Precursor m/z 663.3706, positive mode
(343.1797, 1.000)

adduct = [2M+Na]+
neutral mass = 320.1900
formula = C18H25FN2O2
fragments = 343.1797 C18H25FN2NaO2+
instrument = Bruker timsTOF Pro 2
collision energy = stepped 20/40/60 eV
ccs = 252.9
